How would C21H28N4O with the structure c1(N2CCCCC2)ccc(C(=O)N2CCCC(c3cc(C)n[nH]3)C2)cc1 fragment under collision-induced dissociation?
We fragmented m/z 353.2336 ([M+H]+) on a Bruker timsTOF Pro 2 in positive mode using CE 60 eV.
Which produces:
Dominant (> 30 %): m/z 188.1068 [C12H14NO+],160.1122 [C11H14N+]
Intermediate (5–30 %): m/z 132.0810 [C9H10N+],118.0656 [C8H8N+],145.0884 [C10H11N+],104.0503 [C7H6N+],91.0541,92.0496 [C6H6N+],77.0390 [C6H5+]
Minor (≤ 5 %): m/z 130.0657 [C9H8N+],117.0570 [C8H7N+],119.0730 [C8H9N+]
Collision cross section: 193.4
